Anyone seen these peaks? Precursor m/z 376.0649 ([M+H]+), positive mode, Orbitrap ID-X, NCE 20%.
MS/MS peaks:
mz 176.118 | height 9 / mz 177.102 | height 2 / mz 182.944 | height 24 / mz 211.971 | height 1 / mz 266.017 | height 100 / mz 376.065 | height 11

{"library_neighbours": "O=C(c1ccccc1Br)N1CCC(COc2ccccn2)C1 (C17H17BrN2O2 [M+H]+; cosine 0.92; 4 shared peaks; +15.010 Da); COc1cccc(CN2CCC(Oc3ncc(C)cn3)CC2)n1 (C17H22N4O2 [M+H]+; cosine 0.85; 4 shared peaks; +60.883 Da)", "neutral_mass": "375.0582", "formula": "C17H18BrN3O2", "precursor_ion": "C17H19BrN3O2+", "groups": "amide, benzene ring, pyrrolidine, aryl bromide", "smiles": "Cc1ccc(OCC2CCN(C(=O)c3cccc(Br)c3)C2)nn1"}
